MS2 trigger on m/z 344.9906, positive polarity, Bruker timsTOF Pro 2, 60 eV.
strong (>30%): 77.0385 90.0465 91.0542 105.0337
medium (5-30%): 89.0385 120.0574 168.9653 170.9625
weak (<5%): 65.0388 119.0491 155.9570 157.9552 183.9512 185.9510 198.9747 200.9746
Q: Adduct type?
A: [M+H]+
Q: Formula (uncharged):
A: C12H13BrN2O3S
Q: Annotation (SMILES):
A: O=S(=O)(c1cc(OC)c(Br)cc1C)n1ccc(C)n1
Q: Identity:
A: 1-(4-bromo-5-methoxy-2-methylbenzenesulfonyl)-3-methyl-1H-pyrazole
